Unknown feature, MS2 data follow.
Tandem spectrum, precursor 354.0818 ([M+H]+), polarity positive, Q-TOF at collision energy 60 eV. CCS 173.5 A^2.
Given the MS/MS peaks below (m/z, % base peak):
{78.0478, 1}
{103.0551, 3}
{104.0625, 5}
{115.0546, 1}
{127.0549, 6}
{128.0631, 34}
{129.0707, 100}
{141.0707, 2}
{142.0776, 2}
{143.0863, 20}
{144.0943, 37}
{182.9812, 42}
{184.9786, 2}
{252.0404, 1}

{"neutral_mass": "353.0739", "formula": "C15H20BrN3O2", "rdbe": "7", "smiles": "Cc1cc(C2CCCN2CCC(=O)NC(N)=O)ccc1Br"}
